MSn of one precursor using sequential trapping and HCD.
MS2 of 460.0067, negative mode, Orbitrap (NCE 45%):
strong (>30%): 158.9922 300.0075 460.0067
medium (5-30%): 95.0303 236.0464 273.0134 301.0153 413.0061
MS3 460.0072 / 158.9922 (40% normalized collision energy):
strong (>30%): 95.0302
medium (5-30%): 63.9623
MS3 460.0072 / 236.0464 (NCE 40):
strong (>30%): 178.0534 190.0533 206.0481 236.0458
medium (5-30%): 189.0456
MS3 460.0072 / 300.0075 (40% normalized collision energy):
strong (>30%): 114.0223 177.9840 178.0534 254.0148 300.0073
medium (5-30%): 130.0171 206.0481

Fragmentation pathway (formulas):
C19H11FN3O6S2-, minus C13H7N3O4S gives C6H4FO2S-
{"adduct": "[M-H]-", "formula": "C19H12FN3O6S2", "name": "AMZ30", "smiles": "c1ccc(C=C(C#N)S(=O)(=O)c2ccc(F)cc2)n1S(=O)(=O)c1cccc([N+](=O)[O-])c1"}
